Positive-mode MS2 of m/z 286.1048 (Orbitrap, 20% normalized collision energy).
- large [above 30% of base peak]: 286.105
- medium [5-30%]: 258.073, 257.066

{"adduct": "[M+Na]+", "neutral_mass": "263.1158", "precursor_ion": "C14H17NNaO4+", "formula": "C14H17NO4", "rdbe": "7", "groups": "carboxylic acid; carbamate; benzene ring", "smiles": "CC(C)(C)OC(=O)N1Cc2ccccc2C1C(=O)O"}
